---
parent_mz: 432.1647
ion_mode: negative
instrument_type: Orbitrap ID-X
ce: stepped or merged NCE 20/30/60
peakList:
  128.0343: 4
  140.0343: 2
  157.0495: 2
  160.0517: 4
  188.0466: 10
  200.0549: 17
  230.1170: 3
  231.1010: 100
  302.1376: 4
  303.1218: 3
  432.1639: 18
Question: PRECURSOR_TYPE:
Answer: [M-H]-
Question: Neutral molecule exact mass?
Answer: 433.1737
Question: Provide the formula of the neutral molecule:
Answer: C22H27NO8
Question: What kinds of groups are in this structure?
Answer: carboxylic acid; amide; benzene ring
Question: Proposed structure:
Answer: CCCCc1cc(=O)oc2c(C)c(OC(C)C(=O)NC(CCC(=O)O)C(=O)O)ccc12
Question: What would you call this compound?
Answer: EiM07-16994
